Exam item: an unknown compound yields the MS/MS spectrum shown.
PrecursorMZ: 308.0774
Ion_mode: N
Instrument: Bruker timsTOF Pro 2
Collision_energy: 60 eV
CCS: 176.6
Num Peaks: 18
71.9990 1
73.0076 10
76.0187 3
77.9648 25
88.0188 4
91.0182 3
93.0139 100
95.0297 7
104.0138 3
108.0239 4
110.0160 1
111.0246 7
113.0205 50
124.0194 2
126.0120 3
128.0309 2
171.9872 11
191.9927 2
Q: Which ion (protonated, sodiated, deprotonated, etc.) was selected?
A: [M-H]-
Q: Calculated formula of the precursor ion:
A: C12H16F2NO4S-
Q: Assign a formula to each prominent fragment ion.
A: 113.0205 C6H3F2-, 93.0139 C6H2F-, 77.9648 NO2S-
Q: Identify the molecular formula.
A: C12H17F2NO4S
Q: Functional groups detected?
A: alcohol, methoxy, sulfonamide, benzene ring, aryl fluoride
Q: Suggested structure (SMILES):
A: COCCC(C)(O)CNS(=O)(=O)c1ccc(F)cc1F
